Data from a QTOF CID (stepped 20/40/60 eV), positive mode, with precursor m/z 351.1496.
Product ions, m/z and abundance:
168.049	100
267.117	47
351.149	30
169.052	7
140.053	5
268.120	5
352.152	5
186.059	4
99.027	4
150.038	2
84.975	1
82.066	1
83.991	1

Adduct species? [M+H]+. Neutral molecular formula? C16H22N4O3S. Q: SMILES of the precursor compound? COC1CC(c2nc(C)no2)N(C(=O)c2csc(CC(C)C)n2)C1.
